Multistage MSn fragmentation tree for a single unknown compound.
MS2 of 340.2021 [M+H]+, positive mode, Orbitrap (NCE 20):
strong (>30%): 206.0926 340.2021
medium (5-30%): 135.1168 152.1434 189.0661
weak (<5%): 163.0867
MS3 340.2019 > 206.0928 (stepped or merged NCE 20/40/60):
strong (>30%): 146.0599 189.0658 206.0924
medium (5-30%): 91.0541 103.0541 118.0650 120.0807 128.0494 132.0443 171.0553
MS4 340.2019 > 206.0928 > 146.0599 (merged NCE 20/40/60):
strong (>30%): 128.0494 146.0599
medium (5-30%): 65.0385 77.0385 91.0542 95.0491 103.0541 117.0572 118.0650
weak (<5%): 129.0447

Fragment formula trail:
C20H26N3O2+ -(C10H14)-> C10H12N3O2+ -(CH4N2O)-> C9H8NO+
Question: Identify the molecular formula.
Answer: C20H25N3O2
Question: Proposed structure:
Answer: N(C(=O)Nc1ccc2c(c1)C(=O)NCC2)C1CC2CC1C1CCCC21
